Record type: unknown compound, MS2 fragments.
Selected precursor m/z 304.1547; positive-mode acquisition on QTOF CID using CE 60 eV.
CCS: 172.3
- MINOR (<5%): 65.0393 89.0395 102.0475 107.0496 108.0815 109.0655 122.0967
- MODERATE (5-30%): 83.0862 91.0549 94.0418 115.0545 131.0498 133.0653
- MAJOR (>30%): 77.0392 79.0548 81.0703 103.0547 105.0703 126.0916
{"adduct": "[M+H]+", "formula": "C17H21NO4", "smiles": "C1CC1(Oc1ccccc1)C(=O)NC1CCC(C(=O)O)CC1"}
